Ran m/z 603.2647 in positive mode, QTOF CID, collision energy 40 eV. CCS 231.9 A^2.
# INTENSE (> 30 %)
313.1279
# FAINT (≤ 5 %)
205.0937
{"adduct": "[2M+Na]+", "neutral_mass": "290.1379", "formula": "C14H18N4O3", "rdbe": "8"}
